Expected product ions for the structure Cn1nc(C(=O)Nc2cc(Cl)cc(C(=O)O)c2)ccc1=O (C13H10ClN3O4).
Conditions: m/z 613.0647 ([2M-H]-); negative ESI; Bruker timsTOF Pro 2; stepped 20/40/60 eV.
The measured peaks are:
109.0406 : 3 | 226.0623 : 32 | 262.0391 : 10 | 306.0295 : 100
CCS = 242.2
